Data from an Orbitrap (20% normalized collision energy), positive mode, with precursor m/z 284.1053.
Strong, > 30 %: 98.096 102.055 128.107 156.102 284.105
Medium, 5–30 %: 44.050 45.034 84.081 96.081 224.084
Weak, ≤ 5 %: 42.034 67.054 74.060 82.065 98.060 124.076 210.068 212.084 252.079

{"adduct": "[M+H]+", "neutral_mass": "283.0975", "precursor_ion": "C14H19ClNO3+", "diagnostic_ions": "84.081 = tetrahydropyridinium (piperidine type)", "formula": "C14H18ClNO3", "rdbe": "6", "smiles": "COCC(=O)N1CCC(Oc2ccccc2Cl)CC1"}
